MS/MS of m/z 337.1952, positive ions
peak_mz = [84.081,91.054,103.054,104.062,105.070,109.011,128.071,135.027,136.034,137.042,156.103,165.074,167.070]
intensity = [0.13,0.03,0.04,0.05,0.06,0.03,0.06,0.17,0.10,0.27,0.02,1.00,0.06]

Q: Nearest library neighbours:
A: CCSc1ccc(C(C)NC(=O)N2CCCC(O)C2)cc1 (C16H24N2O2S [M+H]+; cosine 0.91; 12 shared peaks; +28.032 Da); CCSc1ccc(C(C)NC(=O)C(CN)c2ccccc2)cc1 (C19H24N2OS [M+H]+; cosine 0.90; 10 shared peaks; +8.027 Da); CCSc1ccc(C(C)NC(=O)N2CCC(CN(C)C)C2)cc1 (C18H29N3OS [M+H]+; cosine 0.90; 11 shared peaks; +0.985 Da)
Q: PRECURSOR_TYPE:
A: [M+H]+
Q: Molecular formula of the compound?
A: C18H28N2O2S
Q: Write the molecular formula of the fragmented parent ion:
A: C18H29N2O2S+
Q: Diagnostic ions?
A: 91.054 = benzyl/tropylium; 84.081 = tetrahydropyridinium (piperidine type)
Q: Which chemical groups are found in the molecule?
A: urea, thioether, benzene ring, piperidine
Q: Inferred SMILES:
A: CCOC1CCN(C(=O)NC(C)c2ccc(SCC)cc2)CC1
Q: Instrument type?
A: Bruker timsTOF Pro 2
Q: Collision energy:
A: 40 eV
Q: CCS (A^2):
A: 190.4
